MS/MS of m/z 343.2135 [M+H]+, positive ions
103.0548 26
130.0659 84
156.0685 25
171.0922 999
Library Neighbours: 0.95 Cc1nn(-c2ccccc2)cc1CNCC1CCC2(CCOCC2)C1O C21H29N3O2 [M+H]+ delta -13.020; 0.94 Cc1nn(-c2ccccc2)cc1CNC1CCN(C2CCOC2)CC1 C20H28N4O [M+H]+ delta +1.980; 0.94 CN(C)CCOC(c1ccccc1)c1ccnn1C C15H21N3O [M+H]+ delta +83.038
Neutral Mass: 342.2056
Formula: C19H26N4O2
Fragments: 171.0922 C11H11N2+
Smiles: c1(CN2CCCC2(COC)C(=O)NC)cn(-c2ccccc2)nc1C
Instrument: Bruker timsTOF Pro 2
Collision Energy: 40 eV
Ccs: 188.7
